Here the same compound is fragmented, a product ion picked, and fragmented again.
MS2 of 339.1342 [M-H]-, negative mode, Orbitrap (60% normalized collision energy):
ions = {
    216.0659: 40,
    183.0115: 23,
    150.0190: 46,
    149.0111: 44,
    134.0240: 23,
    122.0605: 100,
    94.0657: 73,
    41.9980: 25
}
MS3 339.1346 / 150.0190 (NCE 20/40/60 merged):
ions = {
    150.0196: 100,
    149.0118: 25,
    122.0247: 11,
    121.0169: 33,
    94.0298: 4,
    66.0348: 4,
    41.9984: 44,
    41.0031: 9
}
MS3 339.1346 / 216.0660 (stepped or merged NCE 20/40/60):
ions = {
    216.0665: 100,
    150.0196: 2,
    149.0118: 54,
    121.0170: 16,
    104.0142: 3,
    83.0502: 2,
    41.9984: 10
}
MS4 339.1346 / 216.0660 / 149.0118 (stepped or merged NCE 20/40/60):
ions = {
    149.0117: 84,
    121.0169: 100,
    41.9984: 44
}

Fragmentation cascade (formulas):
C19H19N2O4-, minus C12H15NO gives C7H4NO3-
C19H19N2O4-, minus C7H9NO gives C12H10NO3-, minus C5H7 gives C7H3NO3-
formula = C19H20N2O4
smiles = [nH]1c(CC)cc(C(=O)Nc2ccc3c(c2)OC2(CCCC2)O3)cc1=O
